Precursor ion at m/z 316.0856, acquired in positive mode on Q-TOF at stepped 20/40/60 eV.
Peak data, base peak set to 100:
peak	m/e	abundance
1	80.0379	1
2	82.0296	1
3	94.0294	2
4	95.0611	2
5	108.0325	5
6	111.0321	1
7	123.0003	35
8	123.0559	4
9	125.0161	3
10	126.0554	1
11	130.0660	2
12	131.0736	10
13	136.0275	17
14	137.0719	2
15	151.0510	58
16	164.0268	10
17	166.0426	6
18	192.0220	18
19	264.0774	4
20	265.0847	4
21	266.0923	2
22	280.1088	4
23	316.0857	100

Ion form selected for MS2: [M+H]+
Molecular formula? C16H14ClN3O2
Name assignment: 3-chloro-N-(4-methoxypyridin-3-yl)-1-methyl-1H-indole-2-carboxamide
Suggested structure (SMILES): COc1ccncc1NC(=O)c1c(Cl)c2ccccc2n1C
